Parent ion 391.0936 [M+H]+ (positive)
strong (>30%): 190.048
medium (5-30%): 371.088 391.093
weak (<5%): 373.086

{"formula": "C16H17F3N2O4S", "precursor_ion": "C16H18F3N2O4S+", "neutral_losses": "FH (hydrogen fluoride) to 371.088", "smiles": "CN(C)S(=O)(=O)c1ccc(OCCn2cc(C(F)(F)F)ccc2=O)cc1", "instrument": "Bruker timsTOF Pro 2", "collision_energy": "20 eV", "ccs": "176.1"}
